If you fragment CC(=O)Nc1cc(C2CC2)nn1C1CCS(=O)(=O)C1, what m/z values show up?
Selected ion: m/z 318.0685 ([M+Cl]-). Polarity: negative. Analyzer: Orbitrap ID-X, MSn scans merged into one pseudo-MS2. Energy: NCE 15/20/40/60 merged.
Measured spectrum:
41.0144,"32";65.0144,"24";66.0348,"43";122.0723,"999";164.0827,"609";282.0911,"162"
